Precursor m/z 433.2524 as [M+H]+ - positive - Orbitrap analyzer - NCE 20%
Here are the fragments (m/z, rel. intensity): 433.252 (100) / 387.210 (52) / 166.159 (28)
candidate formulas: C24H36N2O3S (+1.1 ppm), C18H37N6O2PS (+3.5 ppm), C17H33FN8O2S (+4.6 ppm); 48 CHNOPSFCl formulas within 5 ppm
formula: C24H36N2O3S
smiles: CCOC(=O)c1c(NC(=O)CN2CC3(C)CC2CC(C)(C)C3)sc2c1CCC(C)C2
